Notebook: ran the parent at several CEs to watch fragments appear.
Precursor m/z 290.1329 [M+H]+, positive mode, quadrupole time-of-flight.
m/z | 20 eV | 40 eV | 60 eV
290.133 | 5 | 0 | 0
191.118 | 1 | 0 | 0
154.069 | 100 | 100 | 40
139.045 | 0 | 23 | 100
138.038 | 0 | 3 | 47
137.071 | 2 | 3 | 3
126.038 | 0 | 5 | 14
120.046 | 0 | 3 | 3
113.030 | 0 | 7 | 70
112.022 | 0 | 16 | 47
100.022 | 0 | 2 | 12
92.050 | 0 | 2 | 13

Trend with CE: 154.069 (C8H12NS+) dominant early, 139.045 (C7H9NS+) dominant late.
Product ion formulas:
154.069 C8H12NS+, 139.045 C7H9NS+, 138.038 C7H8NS+, 126.038 C6H8NS+, 100.022 C4H6NS+, 92.050 C6H6N+
What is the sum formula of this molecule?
C15H19N3OS
Q: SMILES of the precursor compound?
CCC(C)(NC(=O)c1ccc(C)nc1)c1nc(C)cs1
